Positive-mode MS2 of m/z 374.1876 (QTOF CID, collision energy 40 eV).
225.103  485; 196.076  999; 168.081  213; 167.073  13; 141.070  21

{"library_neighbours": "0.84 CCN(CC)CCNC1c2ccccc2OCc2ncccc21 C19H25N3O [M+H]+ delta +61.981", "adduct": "[M+H]+", "formula": "C23H23N3O2", "name": "N-(2-ethylphenyl)-2-[(2-methyl-6-phenylpyridin-3-yl)formamido]acetamide", "smiles": "CCc1ccccc1NC(=O)CNC(=O)c1ccc(-c2ccccc2)nc1C"}
